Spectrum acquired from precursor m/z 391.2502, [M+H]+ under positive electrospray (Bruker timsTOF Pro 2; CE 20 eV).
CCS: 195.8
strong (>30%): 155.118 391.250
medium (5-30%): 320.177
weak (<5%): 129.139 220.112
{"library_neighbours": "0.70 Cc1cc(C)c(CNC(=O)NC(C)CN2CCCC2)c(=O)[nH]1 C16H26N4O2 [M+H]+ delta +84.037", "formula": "C24H30N4O", "name": "1-[2-(1H-indol-3-yl)-2-phenylethyl]-3-[3-(pyrrolidin-1-yl)propyl]urea", "smiles": "O=C(NCCCN1CCCC1)NCC(c1ccccc1)c1c[nH]c2ccccc12"}
